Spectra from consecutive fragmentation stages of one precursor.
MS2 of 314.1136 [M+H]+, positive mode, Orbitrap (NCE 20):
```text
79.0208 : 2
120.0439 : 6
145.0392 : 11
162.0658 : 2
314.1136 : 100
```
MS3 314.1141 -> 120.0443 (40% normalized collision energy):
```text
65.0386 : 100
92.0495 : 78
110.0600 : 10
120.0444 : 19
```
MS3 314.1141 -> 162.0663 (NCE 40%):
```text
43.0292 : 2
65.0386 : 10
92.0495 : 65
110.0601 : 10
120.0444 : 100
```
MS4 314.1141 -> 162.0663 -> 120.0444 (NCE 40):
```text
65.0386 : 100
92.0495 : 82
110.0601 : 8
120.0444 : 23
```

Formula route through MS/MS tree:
C16H16N3O4+ -(C8H8O3)-> C8H8N3O+ -(CH2N2)-> C7H6NO+
Assigned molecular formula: C16H15N3O4. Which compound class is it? Phenylpropanoids and polyketides / Depsides and depsidones. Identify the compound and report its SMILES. NC(N)=Nc1ccc(C(=O)Oc2ccc(CC(=O)O)cc2)cc1.
